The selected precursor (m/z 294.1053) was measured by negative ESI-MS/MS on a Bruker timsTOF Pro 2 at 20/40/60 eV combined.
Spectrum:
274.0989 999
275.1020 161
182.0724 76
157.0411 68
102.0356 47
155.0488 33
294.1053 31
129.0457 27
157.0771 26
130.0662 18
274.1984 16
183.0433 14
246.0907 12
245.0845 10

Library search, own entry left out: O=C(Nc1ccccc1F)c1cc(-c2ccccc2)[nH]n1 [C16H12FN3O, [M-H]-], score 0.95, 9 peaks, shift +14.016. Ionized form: [M-H]-. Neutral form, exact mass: 295.1121. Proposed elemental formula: C17H14FN3O. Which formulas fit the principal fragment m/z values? 274.0989 C17H12N3O-, 182.0724 C11H8N3-. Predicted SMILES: Cc1ccc(-c2cc(C(=O)Nc3ccccc3F)[nH]n2)cc1.
